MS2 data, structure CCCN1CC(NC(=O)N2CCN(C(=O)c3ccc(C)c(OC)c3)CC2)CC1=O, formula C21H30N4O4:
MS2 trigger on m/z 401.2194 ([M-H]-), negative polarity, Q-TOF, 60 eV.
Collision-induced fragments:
**dominant [>30%]** 162.0551; 217.0954; 174.0555; 106.0424
**intermediate [5-30%]** 217.0998; 121.0683; 164.0696; 116.0496
CCS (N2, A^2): 211.7
